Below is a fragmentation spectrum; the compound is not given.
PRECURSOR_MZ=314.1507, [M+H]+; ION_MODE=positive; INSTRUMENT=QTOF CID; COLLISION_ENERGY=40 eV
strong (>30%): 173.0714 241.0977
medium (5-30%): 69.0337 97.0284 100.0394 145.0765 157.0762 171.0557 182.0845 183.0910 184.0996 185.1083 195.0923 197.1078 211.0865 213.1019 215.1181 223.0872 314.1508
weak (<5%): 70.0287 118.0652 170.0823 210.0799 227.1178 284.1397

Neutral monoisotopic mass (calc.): 313.1426
The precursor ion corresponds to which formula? C17H20N3O3+
Assign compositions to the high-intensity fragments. 241.0977 C14H13N2O2+; 197.1078 C13H13N2+; 195.0923 C13H11N2+; 173.0714 C10H9N2O+; 171.0557 C10H7N2O+
Calculated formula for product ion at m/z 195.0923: C13H11N2+
Elemental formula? C17H19N3O3
Structural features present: amide; alcohol; benzene ring; imidazole
Canonical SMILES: C1(c2nccn2-c2ccccc2)OCCC1C(=O)N1CC(O)C1
